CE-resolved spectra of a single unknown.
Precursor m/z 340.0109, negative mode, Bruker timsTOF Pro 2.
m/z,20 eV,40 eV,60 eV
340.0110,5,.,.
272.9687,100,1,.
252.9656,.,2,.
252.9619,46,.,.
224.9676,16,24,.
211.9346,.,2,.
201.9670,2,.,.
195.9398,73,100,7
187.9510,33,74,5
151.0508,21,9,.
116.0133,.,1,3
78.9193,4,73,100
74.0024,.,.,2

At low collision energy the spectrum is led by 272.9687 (C9H7BrFN2O2-); at high energy, 78.9193 (Br-) takes over.
1. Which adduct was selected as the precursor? [M-H]-
2. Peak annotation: 272.9687 C9H7BrFN2O2-; 252.9619 C9H6BrN2O2-; 195.9398 C7H3BrNO-; 187.9510 C6H4BrFN-; 151.0508 C7H7N2O2-; 78.9193 Br-
3. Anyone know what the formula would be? C13H13BrFN3O2
4. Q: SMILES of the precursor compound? O=C(Nc1cc(Br)ccc1F)C(=O)N(C)C(C)CC#N
